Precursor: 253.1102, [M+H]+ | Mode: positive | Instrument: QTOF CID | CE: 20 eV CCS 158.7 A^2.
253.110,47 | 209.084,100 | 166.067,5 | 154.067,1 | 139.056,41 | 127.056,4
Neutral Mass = 252.1023
Candidate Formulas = C11H13FN4O2 (+2.7 ppm), C11H21FOS2 (+4.5 ppm), C11H22ClO2P (-6.6 ppm), C12H22Cl2O (-7.3 ppm); 15 CHNOPSFCl formulas within 10 ppm
Formula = C11H13FN4O2
Smiles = COc1ccc(Cc2nnnn2CCO)cc1F
Name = 2-{5-[(3-fluoro-4-methoxyphenyl)methyl]-1H-1,2,3,4-tetrazol-1-yl}ethan-1-ol
